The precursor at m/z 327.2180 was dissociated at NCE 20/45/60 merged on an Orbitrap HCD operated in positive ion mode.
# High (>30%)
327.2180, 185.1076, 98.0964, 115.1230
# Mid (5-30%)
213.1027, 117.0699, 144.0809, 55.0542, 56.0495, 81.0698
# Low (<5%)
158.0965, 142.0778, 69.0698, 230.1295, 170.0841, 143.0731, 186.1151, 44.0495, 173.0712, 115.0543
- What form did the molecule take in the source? [M+H]+
- Which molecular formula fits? C19H26N4O
- Functional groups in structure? amide, primary amine, benzene ring, pyrrolidine, pyrazole
- Deduced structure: C(N)C1CC(C)N(C(=O)Cc2ccc(-n3nc(C)cc3C)cc2)C1
